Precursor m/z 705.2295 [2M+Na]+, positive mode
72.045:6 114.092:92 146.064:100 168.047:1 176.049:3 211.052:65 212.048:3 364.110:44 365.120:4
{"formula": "C18H19N3O2S", "groups": "amide, thioether, benzene ring", "smiles": "CN(C)C(=O)CCCSc1nnc(-c2cccc3ccccc23)o1", "instrument": "Bruker timsTOF Pro 2", "collision_energy": "60 eV", "ccs": "246.4"}
